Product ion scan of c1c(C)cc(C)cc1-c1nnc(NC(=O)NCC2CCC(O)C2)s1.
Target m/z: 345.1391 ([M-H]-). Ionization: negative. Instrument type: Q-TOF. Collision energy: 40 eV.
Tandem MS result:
>30%: 204.0602 [C10H10N3S-]
5-30%: 149.0432, 72.9866
Collision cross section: 205.3
